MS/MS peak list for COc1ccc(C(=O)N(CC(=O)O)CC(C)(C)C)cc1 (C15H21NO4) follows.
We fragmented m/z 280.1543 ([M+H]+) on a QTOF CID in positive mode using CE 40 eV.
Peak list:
**30-100%** 135.045
**5-30%** 77.039; 92.026; 107.050
CCS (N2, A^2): 164.5
